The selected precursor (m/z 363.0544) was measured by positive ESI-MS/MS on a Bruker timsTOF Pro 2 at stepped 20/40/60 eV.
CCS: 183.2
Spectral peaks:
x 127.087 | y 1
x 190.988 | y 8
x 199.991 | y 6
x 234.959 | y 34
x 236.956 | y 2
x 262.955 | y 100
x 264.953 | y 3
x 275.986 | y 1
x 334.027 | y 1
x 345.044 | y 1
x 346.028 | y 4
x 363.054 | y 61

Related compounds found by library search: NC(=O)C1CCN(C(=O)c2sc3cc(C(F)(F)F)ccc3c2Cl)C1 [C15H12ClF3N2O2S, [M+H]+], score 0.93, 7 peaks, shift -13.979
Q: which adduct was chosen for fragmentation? [M+H]+
Formula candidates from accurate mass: C15H14ClF3N2OS (+1.0 ppm), C15H20Cl2N2S2 (+7.3 ppm), C11H18F3N2O2PS2 (-7.8 ppm); 158 CHNOPSFCl formulas within 10 ppm
Best-fit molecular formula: C15H14ClF3N2OS
Which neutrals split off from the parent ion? H3N (ammonia) to 346.028
Putative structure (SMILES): c12ccc(C(F)(F)F)cc1sc(C(=O)N1CCC(CN)C1)c2Cl
Identify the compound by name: 1-{1-[3-chloro-6-(trifluoromethyl)-1-benzothiophene-2-carbonyl]pyrrolidin-3-yl}methanamine
